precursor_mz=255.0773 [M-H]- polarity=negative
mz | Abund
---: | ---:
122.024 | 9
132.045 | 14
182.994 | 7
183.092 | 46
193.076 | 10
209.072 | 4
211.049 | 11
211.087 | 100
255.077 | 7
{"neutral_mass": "256.0848", "formula": "C14H12N2O3", "fragments": "211.087 C13H11N2O-; 209.072 C13H9N2O-; 193.076 C13H9N2-; 183.092 C12H11N2-; 132.045 C8H6NO-", "groups": "carboxylic acid, amide, benzene ring, pyridine", "smiles": "Cc1cccc(C(=O)O)c1NC(=O)c1ccncc1", "instrument": "Orbitrap ID-X", "collision_energy": "NCE 30%"}
